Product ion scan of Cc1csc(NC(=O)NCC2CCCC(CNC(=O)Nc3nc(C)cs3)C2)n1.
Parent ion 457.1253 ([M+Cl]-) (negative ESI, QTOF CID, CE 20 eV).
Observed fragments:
mz_array: [113.0198,281.1404,281.1468,282.1448,307.1229,421.1466]
intensity_array: [4.1,6.0,11.8,5.4,100.0,71.5]
ann: [null,null,null,null,"C14H19N4O2S-","C18H25N6O2S2-"]
